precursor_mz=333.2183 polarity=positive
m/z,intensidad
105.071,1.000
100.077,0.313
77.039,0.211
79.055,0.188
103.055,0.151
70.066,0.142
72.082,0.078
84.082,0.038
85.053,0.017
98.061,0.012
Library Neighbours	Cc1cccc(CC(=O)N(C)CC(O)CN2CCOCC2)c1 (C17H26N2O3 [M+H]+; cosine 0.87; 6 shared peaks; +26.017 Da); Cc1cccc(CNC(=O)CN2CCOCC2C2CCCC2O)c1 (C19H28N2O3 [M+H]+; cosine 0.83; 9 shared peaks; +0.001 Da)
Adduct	[M+H]+
Candidate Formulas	C17H33O4P (-1.9 ppm), C19H28N2O3 (+3.1 ppm), C17H30F2N2S (+3.8 ppm), C9H26F2N8O3 (+4.3 ppm), C19H31ClF2 (+8.4 ppm); 19 CHNOPSFCl formulas within 10 ppm
Formula	C19H28N2O3
Precursor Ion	C19H29N2O3+
Smiles	C1CN(C(=O)C2CN(C)CCO2)CCC1OCc1ccccc1C
Instrument	Bruker timsTOF Pro 2
Collision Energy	60 eV
Ccs	173.7
